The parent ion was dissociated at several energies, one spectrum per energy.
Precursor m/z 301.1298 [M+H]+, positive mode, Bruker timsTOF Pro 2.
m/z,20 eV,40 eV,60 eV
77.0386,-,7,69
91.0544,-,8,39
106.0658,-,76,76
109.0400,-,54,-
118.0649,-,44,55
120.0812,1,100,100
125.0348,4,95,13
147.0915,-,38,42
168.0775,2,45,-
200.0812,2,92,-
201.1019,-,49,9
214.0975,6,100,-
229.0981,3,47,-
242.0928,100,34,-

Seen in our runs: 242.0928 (C13H12N3O2+) tops the low-energy scan, 120.0812 (C8H10N+) tops the high-energy scan.
- Base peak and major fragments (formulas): 242.0928 C13H12N3O2+; 201.1019 C12H13N2O+; 168.0775 C7H10N3O2+; 147.0915 C9H11N2+; 125.0348 C5H5N2O2+; 120.0812 C8H10N+; 118.0649 C8H8N+; 109.0400 C5H5N2O+
- What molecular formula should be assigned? C15H16N4O3
- Connectivity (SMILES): Cc1nnc(CC(=O)N2CCN(c3ccccc3)C(=O)C2)o1
